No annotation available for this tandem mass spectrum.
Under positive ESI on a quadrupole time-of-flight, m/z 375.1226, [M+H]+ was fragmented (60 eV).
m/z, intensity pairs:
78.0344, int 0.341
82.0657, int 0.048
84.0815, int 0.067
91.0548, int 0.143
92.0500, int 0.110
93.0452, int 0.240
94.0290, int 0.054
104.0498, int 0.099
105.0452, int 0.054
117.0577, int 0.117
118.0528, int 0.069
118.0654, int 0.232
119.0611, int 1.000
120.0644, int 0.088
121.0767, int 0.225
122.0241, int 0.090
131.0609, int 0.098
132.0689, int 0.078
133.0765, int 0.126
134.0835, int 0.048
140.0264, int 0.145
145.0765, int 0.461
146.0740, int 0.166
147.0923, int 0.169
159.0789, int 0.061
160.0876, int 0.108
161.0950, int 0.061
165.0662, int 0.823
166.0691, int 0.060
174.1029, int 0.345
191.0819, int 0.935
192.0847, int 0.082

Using [M+H]+, the arithmetic 375.1226 - 1.0073 gives 374.1153 Da for M.
Elemental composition C18H19ClN4O3 (+2.0 ppm, RDBE 11), picked from 132 formulas within 10 ppm.
MS2 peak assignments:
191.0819 C10H11N2O2+, loss of C8H9ClN2O
174.1029 C10H12N3+, loss of C8H8ClNO3
165.0662 C8H9N2O2+, loss of C10H11ClN2O
145.0765 C9H9N2+, loss of C9H11ClN2O3
119.0611 C7H7N2+, loss of C11H13ClN2O3
Structure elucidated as O=C(CN1CCN(c2cccc(C(=O)O)n2)CC1)Nc1ccc(Cl)cc1; its formula is C18H19ClN4O3.
